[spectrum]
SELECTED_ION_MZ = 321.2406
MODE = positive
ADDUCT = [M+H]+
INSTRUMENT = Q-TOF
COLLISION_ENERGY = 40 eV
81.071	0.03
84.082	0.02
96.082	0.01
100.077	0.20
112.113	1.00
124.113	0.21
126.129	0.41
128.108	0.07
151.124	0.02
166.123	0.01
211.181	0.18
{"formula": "C16H28N6O", "smiles": "CC(c1nnnn1C1CC1)N1CCCCC1CN1CCOCC1"}
